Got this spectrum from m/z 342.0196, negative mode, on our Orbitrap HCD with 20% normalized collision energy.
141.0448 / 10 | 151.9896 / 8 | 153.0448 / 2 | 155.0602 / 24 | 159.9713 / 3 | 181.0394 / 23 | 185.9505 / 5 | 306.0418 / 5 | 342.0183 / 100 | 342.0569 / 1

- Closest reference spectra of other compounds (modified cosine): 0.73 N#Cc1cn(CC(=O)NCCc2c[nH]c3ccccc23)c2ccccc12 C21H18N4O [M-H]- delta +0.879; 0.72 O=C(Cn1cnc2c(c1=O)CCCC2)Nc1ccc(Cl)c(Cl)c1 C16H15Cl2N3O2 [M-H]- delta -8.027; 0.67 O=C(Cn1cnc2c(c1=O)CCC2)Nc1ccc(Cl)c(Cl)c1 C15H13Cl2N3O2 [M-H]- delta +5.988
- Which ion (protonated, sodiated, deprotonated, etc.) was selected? [M-H]-
- Formulas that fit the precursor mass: C7H9Cl2F2N9O (-1.9 ppm), C18H6ClN5O (+2.3 ppm), C17H11Cl2N3O (-3.0 ppm), C12H7F6NO4 (-3.1 ppm); 58 CHNOPSFCl formulas within 5 ppm
- Best-fit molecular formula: C17H11Cl2N3O
- Assign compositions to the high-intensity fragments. 185.9505 C7H2Cl2NO-; 181.0394 C11H5N2O-; 155.0602 C10H7N2-; 151.9896 C7H3ClNO-; 141.0448 C9H5N2-
- What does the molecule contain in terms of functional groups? amide; nitrile; benzene ring; indole; aryl chloride
- Structure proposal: N(C(=O)Cn1cc(C#N)c2ccccc21)c1cccc(Cl)c1Cl
